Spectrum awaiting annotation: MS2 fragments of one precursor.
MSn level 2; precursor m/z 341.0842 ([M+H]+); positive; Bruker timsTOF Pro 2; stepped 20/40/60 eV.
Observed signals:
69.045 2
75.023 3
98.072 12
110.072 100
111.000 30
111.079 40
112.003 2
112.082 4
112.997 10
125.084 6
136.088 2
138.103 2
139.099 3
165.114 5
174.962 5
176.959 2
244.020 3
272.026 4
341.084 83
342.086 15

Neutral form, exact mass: 340.0761
Identify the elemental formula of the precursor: C14H18ClN4O2S+
Which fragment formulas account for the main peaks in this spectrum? 165.114 C8H13N4+, 125.084 C5H9N4+, 111.000 C6H4Cl+, 110.072 C5H8N3+, 98.072 C4H8N3+
Any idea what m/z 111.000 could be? C6H4Cl+
Loss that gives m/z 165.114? C6H5ClO2S
Candidate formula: C14H17ClN4O2S
Q: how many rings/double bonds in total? 8
What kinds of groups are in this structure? sulfonamide, benzene ring, aryl chloride
Identify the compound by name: 3-chloro-N-[(4,5-dimethyl-4H-1,2,4-triazol-3-yl)methyl]-N-(prop-2-en-1-yl)benzene-1-sulfonamide
Connectivity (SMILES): C=CCN(Cc1nnc(C)n1C)S(=O)(=O)c1cccc(Cl)c1
